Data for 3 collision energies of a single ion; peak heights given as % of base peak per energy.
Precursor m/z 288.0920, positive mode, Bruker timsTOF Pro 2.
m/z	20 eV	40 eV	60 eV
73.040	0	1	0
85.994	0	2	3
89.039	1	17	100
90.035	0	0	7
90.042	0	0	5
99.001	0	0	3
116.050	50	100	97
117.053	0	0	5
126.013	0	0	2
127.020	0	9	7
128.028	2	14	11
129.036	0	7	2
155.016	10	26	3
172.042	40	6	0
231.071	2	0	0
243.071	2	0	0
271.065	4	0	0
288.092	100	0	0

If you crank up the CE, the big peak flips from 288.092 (C13H14N5OS+) to 89.039 (C7H5+).
1. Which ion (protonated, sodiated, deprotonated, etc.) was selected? [M+H]+
2. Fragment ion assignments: 172.042 C5H8N4OS+; 155.016 C5H5N3OS+; 128.028 C4H6N3S+; 116.050 C8H6N+; 89.039 C7H5+
3. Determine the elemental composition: C13H13N5OS
4. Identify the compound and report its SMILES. Cc1nnc(SCc2ccc(C#N)cc2)n1CC(N)=O
5. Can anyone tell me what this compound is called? 2-(3-{[(4-cyanophenyl)methyl]sulfanyl}-5-methyl-4H-1,2,4-triazol-4-yl)acetamide
